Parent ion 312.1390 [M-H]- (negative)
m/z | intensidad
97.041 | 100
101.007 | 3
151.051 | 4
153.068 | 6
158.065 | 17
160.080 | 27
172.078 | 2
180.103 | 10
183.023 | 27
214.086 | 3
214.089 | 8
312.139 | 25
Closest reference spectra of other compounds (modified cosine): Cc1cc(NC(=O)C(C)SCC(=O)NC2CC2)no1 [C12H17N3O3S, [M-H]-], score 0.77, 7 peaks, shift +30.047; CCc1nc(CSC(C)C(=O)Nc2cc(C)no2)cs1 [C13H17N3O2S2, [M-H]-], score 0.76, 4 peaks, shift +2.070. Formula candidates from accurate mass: C14H23N3O3S (+0.8 ppm), C19H20FNO2 (-4.9 ppm), C12H20FN7S (-7.1 ppm), C10H23N3O8 (-7.1 ppm); 34 CHNOPSFCl formulas within 10 ppm. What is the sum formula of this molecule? C14H23N3O3S. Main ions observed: 183.023 C7H7N2O2S-, 160.080 C7H14NOS-, 97.041 C4H5N2O-. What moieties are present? amide; thioether. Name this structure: N-(5-methyl-1,2-oxazol-3-yl)-2-({[(3-methylbutan-2-yl)carbamoyl]methyl}sulfanyl)propanamide. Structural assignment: c1c(NC(=O)C(C)SCC(=O)NC(C)C(C)C)noc1C. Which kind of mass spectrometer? Bruker timsTOF Pro 2. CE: 20 eV. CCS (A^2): 176.0.
